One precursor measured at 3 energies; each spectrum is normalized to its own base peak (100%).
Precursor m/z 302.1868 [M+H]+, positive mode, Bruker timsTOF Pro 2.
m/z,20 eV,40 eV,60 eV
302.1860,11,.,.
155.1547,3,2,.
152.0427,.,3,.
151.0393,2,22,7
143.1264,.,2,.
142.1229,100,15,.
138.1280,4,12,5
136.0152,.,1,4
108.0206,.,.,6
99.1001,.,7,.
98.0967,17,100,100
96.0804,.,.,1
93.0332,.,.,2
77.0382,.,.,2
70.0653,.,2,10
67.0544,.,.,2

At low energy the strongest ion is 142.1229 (C8H16NO+), but at high energy 98.0967 (C6H12N+) outgrows it.
formula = C17H23N3O2
smiles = OCCC1CCCCN1Cc1nnc(Cc2ccccc2)o1
